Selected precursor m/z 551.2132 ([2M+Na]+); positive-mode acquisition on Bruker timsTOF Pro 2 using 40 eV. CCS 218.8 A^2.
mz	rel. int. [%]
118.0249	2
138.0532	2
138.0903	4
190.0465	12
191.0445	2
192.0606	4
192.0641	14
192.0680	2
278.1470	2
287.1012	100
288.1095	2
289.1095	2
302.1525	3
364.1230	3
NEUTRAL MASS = 264.1110
FORMULA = C13H16N2O4
GROUPS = carboxylic acid; amide; pyridine; pyrrolidine
NAME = 1-[3-(2-oxo-1,2-dihydropyridin-1-yl)propanoyl]pyrrolidine-2-carboxylic acid
SMILES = O=C(O)C1CCCN1C(=O)CCn1ccccc1=O
